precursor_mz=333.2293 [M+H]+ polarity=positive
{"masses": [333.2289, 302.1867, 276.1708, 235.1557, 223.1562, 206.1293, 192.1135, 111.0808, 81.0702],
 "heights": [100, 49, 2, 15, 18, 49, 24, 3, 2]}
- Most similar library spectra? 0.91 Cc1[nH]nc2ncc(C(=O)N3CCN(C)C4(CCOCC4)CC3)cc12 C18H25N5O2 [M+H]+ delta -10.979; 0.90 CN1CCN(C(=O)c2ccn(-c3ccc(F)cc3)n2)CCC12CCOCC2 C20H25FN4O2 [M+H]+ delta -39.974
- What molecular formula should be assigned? C18H28N4O2
- Fragment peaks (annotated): 302.1867 C17H24N3O2+, 235.1557 C12H19N4O+, 223.1562 C11H19N4O+, 206.1293 C11H16N3O+, 192.1135 C10H14N3O+, 111.0808 C7H11O+
- Unsaturation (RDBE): 7
- Identity: 7-methyl-10-[4-(propan-2-yl)pyrimidine-5-carbonyl]-3-oxa-7,10-diazaspiro[5.6]dodecane
- SMILES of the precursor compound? CC(C)c1ncncc1C(=O)N1CCN(C)C2(CCOCC2)CC1
- Which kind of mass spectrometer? Bruker timsTOF Pro 2
- Which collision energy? 20 eV
- Collision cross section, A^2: 179.8
